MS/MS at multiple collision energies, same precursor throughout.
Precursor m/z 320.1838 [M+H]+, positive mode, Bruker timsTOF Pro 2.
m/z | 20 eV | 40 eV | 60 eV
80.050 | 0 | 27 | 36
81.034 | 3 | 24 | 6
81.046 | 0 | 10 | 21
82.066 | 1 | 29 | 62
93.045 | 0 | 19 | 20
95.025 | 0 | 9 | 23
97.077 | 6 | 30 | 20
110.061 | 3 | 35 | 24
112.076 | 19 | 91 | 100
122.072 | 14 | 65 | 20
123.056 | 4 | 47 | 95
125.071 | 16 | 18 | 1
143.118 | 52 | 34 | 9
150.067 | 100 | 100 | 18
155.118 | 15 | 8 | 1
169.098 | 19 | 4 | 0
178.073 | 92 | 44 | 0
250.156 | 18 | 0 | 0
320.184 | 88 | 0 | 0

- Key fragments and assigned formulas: 250.156 C13H20N3O2+, 178.073 C7H8N5O+, 169.098 C8H13N2O2+, 155.118 C8H15N2O+, 143.118 C7H15N2O+, 125.071 C6H9N2O+, 123.056 C6H7N2O+, 112.076 C6H10NO+
- What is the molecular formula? C14H21N7O2
- Which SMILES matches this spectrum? CC1=C(C(=O)N2CC3OCCN(C)C3C2)Cn2nnnc2N1C
